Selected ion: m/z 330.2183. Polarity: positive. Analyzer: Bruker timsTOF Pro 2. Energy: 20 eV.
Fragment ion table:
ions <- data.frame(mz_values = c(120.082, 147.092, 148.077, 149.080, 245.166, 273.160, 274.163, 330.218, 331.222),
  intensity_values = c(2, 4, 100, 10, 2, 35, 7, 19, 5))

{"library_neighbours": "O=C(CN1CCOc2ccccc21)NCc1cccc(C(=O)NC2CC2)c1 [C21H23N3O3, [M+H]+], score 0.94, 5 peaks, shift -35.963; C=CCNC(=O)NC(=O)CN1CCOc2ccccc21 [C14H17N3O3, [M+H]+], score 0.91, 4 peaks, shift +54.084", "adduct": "[M+H]+", "neutral_mass": "329.2103", "candidate_formulas": "C14H30F3N3S (-0.7 ppm), C11H29ClFN7O (+1.2 ppm), C19H27N3O2 (+2.1 ppm); 19 CHNOPSFCl formulas within 10 ppm", "formula": "C19H27N3O2", "groups": "amide, pyridine", "smiles": "C=CCNC(=O)C1(NC(=O)CCCc2ccccn2)CCCCC1", "name": "N-(prop-2-en-1-yl)-1-[4-(pyridin-2-yl)butanamido]cyclohexane-1-carboxamide"}
